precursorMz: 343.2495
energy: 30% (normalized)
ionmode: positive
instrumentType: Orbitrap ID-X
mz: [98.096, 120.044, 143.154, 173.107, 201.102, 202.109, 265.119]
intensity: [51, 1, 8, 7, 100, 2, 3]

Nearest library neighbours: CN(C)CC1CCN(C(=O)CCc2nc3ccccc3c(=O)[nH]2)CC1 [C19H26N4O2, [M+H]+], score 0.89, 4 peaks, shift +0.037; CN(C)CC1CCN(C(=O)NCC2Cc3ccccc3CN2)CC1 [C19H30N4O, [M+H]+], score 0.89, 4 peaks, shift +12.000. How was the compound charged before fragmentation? [M+H]+. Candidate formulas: C12H32ClFN8 (-0.1 ppm), C20H30N4O (+0.8 ppm), C18H35N2O2P (-4.1 ppm), C15H30F4N4 (+4.6 ppm); 10 CHNOPSFCl formulas within 5 ppm. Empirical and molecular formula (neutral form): C20H30N4O. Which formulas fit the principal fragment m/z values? 201.102 C12H13N2O+, 173.107 C11H13N2+, 143.154 C8H19N2+, 98.096 C6H12N+. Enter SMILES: C(c1nc2ccccc2[nH]1)C(C)(C)C(=O)N1CCC(CN(C)C)CC1.
